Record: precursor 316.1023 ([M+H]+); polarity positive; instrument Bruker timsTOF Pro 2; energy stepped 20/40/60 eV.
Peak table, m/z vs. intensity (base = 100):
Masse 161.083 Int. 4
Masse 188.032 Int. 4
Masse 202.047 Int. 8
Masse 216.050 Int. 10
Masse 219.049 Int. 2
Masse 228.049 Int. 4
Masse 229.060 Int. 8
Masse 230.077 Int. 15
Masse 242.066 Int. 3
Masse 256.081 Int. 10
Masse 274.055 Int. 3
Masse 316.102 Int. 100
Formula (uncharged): C12H12F3N5O2. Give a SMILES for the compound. COC(=O)C1CCCN1c1cc(C(F)(F)F)nc2ncnn12.
